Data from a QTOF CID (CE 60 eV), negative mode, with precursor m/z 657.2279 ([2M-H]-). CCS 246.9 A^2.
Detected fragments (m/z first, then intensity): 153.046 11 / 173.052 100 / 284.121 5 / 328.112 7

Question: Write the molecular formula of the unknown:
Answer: C17H16FN3O3
Question: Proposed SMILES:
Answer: c1c(-c2cncnc2)ccc(C(=O)N2CC(C)C(C(=O)O)C2)c1F
